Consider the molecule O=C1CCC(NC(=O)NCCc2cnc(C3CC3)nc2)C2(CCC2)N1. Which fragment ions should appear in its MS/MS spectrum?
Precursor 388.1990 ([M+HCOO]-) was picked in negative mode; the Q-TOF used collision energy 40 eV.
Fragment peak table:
S (above 30% of base peak)	196.1092 [C9H14N3O2-]
M (5-30%)	133.0770 [C8H9N2-], 137.0723 [C7H9N2O-], 153.1031 [C8H13N2O-]
CCS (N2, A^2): 197.3
